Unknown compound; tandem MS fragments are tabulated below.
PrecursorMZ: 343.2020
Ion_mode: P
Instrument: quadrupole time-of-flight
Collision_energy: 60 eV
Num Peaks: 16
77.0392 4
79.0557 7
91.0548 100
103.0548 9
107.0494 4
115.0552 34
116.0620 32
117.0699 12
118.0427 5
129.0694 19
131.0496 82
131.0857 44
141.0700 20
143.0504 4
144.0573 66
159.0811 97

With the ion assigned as [M+H]+, the free molecule has mass 343.2020 - 1.0073 = 342.1947.
Of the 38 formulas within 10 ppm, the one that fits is C20H26N2O3 (+1.1 ppm, RDBE 9).
Fragment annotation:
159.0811 C11H11O+, loss of C9H16N2O2
144.0573 C10H8O+, loss of C10H19N2O2
131.0857 C10H11+, loss of C10H16N2O3
131.0496 C9H7O+, loss of C11H20N2O2
116.0620 C9H8+, loss of C11H19N2O3
115.0552 C9H7+, loss of C11H20N2O3
91.0548 C7H7+, loss of C13H20N2O3
Rough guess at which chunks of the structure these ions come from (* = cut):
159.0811 *C(C)c1oc2ccccc2c1C
131.0496 *c1oc2ccccc2c1C
Spectrum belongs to 1-[(1S)-1-(3-methyl-1-benzofuran-2-yl)ethyl]-3-(octahydro-1-benzofuran-4-yl)urea (C20H26N2O3); structure given as Cc1c(C(C)NC(=O)NC2CCCC3OCCC23)oc2ccccc12.
